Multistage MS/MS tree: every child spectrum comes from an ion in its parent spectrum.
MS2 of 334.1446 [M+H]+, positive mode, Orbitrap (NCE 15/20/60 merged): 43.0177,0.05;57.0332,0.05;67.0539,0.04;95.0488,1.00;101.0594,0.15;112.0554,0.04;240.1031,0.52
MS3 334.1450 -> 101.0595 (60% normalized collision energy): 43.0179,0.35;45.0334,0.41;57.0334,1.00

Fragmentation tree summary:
C18H21FNO4+ -(C13H12FNO2)-> C5H9O2+
FORMULA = C18H20FNO4
SMILES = Cc1ccc(CN(C(=O)C2OCCOC2C)c2ccc(F)cc2)o1
